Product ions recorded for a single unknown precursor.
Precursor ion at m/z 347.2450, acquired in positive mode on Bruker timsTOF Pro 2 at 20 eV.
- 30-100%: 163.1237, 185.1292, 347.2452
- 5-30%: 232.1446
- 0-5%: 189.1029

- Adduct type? [M+H]+
- Proposed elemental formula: C19H30N4O2
- SMILES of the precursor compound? Cc1cccc(C2CCCN2C(=O)NCCN2CCOC(C)(C)C2)n1
